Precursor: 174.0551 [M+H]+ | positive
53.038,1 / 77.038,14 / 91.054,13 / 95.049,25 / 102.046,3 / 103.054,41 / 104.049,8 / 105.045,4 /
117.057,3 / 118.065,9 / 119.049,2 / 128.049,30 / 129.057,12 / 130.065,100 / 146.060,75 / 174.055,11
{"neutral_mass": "173.0477", "formula": "C10H7NO2", "class": "Quinoline carboxylic acids", "groups": "carboxylic acid, benzene ring, pyridine", "smiles": "O=C(O)c1ccnc2ccccc12", "name": "Quinoline-4-carboxylic acid", "instrument": "Orbitrap ID-X", "collision_energy": "NCE 60%"}
